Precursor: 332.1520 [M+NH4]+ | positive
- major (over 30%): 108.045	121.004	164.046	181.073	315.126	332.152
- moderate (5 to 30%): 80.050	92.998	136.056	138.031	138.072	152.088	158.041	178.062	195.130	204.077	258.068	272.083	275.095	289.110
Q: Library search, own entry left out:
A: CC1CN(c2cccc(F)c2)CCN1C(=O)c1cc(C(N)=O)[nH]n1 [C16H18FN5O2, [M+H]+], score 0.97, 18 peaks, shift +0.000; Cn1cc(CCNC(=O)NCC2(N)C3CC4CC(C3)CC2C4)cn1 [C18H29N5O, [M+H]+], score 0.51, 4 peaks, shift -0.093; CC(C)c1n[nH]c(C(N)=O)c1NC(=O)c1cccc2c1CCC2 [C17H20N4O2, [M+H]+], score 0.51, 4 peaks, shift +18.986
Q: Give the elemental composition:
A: C16H15FN4O2
Q: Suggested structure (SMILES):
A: CCc1ncc(NC(=O)C(=O)N2CCc3cccc(F)c32)cn1
Q: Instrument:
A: Bruker timsTOF Pro 2
Q: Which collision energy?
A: 20/40/60 eV combined
Q: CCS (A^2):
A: 182.7
